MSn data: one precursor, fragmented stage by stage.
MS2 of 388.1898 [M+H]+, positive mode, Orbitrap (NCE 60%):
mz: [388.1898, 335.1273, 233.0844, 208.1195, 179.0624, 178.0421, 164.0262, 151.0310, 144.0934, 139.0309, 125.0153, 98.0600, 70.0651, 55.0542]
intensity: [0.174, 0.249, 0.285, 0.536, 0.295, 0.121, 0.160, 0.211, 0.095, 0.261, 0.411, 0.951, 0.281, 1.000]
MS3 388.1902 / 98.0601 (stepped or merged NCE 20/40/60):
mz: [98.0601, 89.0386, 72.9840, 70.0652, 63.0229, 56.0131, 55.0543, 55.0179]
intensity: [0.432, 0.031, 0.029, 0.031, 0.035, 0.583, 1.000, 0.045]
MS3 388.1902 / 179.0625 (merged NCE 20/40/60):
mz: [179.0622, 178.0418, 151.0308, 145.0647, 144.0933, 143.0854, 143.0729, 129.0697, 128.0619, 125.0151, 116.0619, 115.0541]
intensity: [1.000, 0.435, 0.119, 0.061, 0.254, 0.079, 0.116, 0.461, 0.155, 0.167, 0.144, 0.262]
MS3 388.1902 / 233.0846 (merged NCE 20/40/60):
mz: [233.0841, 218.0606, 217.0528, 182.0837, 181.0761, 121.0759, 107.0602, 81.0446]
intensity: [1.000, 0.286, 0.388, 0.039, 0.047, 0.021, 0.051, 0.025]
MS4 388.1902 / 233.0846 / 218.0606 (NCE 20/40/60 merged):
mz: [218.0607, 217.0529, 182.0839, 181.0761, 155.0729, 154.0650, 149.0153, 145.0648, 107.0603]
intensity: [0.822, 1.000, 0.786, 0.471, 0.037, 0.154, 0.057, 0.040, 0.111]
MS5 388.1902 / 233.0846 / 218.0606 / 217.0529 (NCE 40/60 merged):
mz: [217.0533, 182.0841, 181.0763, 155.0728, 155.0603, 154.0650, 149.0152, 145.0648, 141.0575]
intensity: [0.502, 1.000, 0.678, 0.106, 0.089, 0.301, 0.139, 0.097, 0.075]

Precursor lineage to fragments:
C20H27ClN5O+, minus C15H19ClN4 gives C5H8NO+
C20H27ClN5O+, minus C9H15N5O gives C11H12Cl+
Question: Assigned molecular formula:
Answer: C20H26ClN5O
Question: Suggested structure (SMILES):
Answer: Cn1c(C(=O)N2CCCC2)nnc1N1CCC(C)(c2cccc(Cl)c2)CC1
